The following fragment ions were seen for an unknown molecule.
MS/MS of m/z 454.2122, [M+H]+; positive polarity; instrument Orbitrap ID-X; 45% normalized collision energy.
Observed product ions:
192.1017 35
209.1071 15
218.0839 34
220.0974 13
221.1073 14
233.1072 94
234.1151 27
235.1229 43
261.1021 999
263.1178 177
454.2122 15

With [M+H]+ as the ion type, we get M = 454.2122 - 1.0073 = 453.2049.
5 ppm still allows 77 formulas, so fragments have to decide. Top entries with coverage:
C28H27N3O3 -0.7 ppm, 99%
C22H28N7O2P +1.6 ppm, 99%
C21H27N9OS -2.2 ppm, 98%
Result: C28H27N3O3 (-0.7 ppm, RDBE 17). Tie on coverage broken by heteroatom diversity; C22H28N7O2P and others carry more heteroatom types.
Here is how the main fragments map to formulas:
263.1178 C17H15N2O+, loss of C11H13NO2
261.1021 C17H13N2O+, loss of C11H15NO2
235.1229 C16H15N2+, loss of C12H13NO3
233.1072 C16H13N2+, loss of C12H15NO3
192.1017 C11H14NO2+, loss of C17H14N2O
Final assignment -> SIS3 free base, C28H27N3O3, COc1cc2c(cc1OC)CN(C(=O)C=Cc1c(-c3ccccc3)n(C)c3ncccc13)CC2
